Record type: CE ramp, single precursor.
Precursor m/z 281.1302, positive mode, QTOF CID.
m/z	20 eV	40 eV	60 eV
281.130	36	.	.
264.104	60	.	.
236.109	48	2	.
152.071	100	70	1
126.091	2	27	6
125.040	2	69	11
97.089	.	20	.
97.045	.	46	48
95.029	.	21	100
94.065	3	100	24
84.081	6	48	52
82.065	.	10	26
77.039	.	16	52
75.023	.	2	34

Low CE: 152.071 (C8H10NO2+) most intense. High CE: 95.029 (C6H4F+) most intense.
Q: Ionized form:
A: [M+H]+
Q: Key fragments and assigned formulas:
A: 264.104 C14H15FNO3+, 236.109 C13H15FNO2+, 152.071 C8H10NO2+, 126.091 C7H12NO+, 125.040 C7H6FO+, 97.089 C6H11N+, 97.045 C6H6F+, 95.029 C6H4F+
Q: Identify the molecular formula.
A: C14H17FN2O3
Q: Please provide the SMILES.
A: NC(=O)C1CCCN(C(=O)COc2ccccc2F)C1
